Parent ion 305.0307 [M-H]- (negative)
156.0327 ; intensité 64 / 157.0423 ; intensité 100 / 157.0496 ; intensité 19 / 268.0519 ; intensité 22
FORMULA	C15H9ClF2N2O
FRAGMENTS	157.0423 C9H5N2O-
SMILES	N#CCc1ccccc1NC(=O)c1cc(F)c(F)cc1Cl
INSTRUMENT	Bruker timsTOF Pro 2
COLLISION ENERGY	60 eV
CCS	162.9
